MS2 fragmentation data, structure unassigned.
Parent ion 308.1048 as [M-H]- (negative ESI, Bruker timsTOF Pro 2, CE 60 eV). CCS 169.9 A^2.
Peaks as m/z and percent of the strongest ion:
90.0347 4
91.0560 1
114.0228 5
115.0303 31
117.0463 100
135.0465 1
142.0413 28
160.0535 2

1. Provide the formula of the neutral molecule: C17H15N3O3
2. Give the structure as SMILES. O=C(O)c1cccc(CCNC(=O)c2cccc3cn[nH]c23)c1
